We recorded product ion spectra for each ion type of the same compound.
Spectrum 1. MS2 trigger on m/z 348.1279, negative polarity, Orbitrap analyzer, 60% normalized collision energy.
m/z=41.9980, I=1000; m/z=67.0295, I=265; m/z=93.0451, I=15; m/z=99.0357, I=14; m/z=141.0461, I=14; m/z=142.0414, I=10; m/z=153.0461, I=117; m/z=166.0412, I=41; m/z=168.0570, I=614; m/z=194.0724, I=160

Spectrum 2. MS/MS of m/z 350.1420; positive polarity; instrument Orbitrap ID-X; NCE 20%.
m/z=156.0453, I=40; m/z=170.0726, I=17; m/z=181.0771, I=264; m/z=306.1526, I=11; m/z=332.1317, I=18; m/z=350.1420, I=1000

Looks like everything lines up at 349.1352 from 348.1279 as [M-H]-, 349.1347 from 350.1420 as [M+H]+ neutral.
1. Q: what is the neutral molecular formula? C16H17F2N5O2
2. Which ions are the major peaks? from the [M+H]+ precursor, 181.0771 C9H10FN2O+
3. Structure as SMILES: Cc1cc(C(=O)N2CCN(c3nc(C)c(F)c(=O)[nH]3)CC2)ncc1F
